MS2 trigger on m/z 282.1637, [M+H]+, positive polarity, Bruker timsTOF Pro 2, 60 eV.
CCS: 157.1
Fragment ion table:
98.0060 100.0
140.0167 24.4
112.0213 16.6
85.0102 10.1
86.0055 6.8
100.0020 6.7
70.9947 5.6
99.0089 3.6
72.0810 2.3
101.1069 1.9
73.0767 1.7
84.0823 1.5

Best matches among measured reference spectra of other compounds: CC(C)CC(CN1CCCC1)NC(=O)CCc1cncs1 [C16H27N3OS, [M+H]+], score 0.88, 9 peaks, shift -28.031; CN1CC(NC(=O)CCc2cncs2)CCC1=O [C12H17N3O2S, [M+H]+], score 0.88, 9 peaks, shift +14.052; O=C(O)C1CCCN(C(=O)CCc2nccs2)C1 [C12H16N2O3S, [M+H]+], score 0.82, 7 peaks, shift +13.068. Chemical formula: C14H23N3OS. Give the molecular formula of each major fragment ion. 140.0167 C6H6NOS+; 112.0213 C5H6NS+; 98.0060 C4H4NS+. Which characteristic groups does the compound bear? amide, tertiary amine, thiazole. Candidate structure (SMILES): CC(C)N1CCCN(C(=O)CCc2cncs2)CC1.
